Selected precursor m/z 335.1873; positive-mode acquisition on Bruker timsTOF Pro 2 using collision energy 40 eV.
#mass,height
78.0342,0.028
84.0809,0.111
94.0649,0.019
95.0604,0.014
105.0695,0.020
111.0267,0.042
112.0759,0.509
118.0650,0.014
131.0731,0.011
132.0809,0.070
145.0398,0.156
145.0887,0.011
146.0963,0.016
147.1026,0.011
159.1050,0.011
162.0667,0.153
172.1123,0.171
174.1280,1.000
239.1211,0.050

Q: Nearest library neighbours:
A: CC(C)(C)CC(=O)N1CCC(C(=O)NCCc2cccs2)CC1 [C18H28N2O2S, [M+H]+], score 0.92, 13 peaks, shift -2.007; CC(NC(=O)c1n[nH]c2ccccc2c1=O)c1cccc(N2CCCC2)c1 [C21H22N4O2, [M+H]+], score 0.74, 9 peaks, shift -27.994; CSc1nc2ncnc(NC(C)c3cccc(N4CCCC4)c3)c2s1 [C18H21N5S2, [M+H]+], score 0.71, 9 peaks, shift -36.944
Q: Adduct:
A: [M+H]+
Q: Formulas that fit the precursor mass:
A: C12H24ClFN8 (+1.1 ppm), C20H22N4O (+2.0 ppm), C20H30S2 (+3.4 ppm), C17H32ClO2P (-8.4 ppm), C14H26F4O4 (+9.9 ppm); 32 CHNOPSFCl formulas within 10 ppm
Q: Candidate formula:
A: C20H22N4O
Q: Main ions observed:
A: 174.1280 C12H16N+, 172.1123 C12H14N+, 162.0667 C8H8N3O+, 145.0398 C8H5N2O+, 132.0809 C9H10N+
Q: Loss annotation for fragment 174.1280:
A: C8H7N3O
Q: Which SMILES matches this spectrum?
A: CC(Nc1cc(=O)n2ccccc2n1)c1cccc(N2CCCC2)c1
